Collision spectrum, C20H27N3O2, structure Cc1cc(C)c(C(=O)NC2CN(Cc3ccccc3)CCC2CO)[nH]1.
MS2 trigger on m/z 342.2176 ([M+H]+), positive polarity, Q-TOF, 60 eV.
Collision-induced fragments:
strong (>30%): 91.055 [C7H7+] 122.060 [C7H8NO+]
medium (5-30%): 94.066 [C6H8N+]
weak (<5%): 65.039 [C5H5+] 67.055 [C5H7+] 77.039 [C6H5+]
